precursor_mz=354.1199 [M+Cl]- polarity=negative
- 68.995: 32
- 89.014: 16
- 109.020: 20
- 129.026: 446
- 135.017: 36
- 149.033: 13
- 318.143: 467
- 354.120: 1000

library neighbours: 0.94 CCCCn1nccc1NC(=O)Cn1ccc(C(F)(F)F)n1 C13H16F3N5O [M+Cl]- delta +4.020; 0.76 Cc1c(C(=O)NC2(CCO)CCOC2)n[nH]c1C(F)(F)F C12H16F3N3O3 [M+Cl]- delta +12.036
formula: C14H20F3N3O2
fragments: 318.143 C14H19F3N3O2-; 135.017 C4H2F3N2-; 129.026 C5H3F2N2-
groups: amide; pyrazole; trifluoromethyl
smiles: CC1(C)CC(NC(=O)Cn2ccc(C(F)(F)F)n2)C(C)(C)O1
instrument: Orbitrap ID-X
collision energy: stepped or merged NCE 15/20/60
